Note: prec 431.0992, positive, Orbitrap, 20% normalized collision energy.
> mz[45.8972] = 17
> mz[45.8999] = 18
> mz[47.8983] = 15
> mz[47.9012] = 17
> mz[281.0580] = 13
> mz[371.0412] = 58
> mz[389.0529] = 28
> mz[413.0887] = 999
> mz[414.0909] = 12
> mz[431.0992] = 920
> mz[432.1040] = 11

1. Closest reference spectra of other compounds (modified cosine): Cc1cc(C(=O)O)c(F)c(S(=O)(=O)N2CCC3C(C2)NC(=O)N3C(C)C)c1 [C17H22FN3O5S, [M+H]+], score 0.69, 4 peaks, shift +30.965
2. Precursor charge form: [M+H]+
3. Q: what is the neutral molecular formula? C17H17F3N4O4S
4. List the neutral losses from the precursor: H2O (water) to 413.0887
5. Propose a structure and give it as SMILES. Cc1[nH]nc(C(F)(F)F)c1Cc1sc2c(c1C(=O)O)c(=O)n(C)c(=O)n2C(C)C
